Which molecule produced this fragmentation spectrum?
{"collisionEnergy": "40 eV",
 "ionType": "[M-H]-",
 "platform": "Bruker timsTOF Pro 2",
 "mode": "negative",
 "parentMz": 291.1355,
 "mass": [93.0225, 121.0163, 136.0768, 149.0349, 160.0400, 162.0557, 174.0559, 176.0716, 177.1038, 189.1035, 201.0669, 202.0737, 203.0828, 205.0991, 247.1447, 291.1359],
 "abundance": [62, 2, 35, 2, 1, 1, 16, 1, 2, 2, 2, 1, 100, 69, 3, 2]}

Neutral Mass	292.1423
Precursor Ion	C15H19N2O4-
Fragments	247.1447 C14H19N2O2-, 205.0991 C11H13N2O2-, 203.0828 C11H11N2O2-, 174.0559 C10H8NO2-, 136.0768 C8H10NO-, 93.0225 C5H3NO-
Neutral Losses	CO2 (carbon dioxide) to 247.1447
Formula	C15H20N2O4
Rdbe	7
Groups	carboxylic acid; amide; pyridine; piperidine
Name	1-[5-(propan-2-yloxy)pyridine-3-carbonyl]piperidine-4-carboxylic acid
Smiles	CC(C)Oc1cncc(C(=O)N2CCC(C(=O)O)CC2)c1
